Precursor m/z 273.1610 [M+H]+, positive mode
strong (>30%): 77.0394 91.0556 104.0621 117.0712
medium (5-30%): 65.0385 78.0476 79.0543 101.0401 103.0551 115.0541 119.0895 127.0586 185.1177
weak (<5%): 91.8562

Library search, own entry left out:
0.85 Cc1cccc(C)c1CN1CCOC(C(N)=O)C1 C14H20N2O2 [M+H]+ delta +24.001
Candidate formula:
C16H20N2O2
Parent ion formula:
C16H21N2O2+
MS2 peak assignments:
117.0712 C9H9+; 91.0556 C7H7+; 77.0394 C6H5+
Which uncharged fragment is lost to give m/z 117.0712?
C7H12N2O2
Compound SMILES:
CCc1ncoc1C(=O)N(C)CCc1ccccc1C
MS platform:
Bruker timsTOF Pro 2
Which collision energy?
60 eV
CCS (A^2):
229.6
